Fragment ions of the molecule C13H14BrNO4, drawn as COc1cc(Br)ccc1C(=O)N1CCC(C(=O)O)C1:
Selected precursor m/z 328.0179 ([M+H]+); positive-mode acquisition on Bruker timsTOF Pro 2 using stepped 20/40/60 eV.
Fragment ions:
212.955: 100 (C8H6BrO2+)
169.937: 18 (C6H3BrO+)
154.950: 14 (C6H4Br+)
328.019: 10 (C13H15BrNO4+)
197.932: 3 (C7H3BrO2+)
